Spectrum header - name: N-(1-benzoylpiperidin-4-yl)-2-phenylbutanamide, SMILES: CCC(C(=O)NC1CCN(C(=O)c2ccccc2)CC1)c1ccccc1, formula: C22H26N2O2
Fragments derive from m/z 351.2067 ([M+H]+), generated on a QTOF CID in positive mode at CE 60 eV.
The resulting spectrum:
Tall (over 30%)	77.039 91.055 105.034
CCS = 188.6
